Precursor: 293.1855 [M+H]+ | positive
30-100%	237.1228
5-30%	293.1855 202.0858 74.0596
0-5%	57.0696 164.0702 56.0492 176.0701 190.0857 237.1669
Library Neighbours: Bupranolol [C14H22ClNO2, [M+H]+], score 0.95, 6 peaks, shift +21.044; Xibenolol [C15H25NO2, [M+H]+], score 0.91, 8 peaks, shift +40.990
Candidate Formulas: C14H26F2N2S (-0.9 ppm), C11H25ClN6O (+1.3 ppm), C16H24N2O3 (-1.6 ppm), C9H21FN8O2 (+3.7 ppm), C9H24N8OS (-4.0 ppm); 7 CHNOPSFCl formulas within 5 ppm
Formula: C16H24N2O3
Fragments: 237.1228 C12H17N2O3+, 202.0858 C12H12NO2+, 74.0596 C3H8NO+
Diagnostic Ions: 57.0696 = butyl cation
Class: Hydroquinolines
Groups: lactam, alcohol, secondary amine, benzene ring
Smiles: CC(C)(C)NCC(O)COc1cccc2c1CCC(=O)N2
Name: Carteolol
Instrument: Orbitrap ID-X
Collision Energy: NCE 20
